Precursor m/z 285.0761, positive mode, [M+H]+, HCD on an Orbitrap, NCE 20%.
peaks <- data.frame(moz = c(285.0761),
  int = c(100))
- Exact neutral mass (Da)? 284.0685
- Formulas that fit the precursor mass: C7H14F2N6S2 (-0.4 ppm), C9H12N6O3S (-1.2 ppm), C16H12O5 (+1.2 ppm), C10H5FN10 (+2.0 ppm), C14H14F2O2S (+2.0 ppm); 20 CHNOPSFCl formulas within 5 ppm
- What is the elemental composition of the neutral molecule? C16H12O5
